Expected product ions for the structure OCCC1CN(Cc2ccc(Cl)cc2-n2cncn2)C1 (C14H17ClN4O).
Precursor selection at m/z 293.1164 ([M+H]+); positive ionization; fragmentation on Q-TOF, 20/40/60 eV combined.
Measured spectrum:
76.031/3% C6H4+
101.039/7%
102.034/3% C7H4N+
102.047/4%
103.042/19% C7H5N+
111.000/3% C6H4Cl+
129.045/5% C8H5N2+
130.054/8%
157.064/89%
165.022/12%
192.033/100% C9H7ClN3+
293.116/32% C14H18ClN4O+
Collision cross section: 167.0
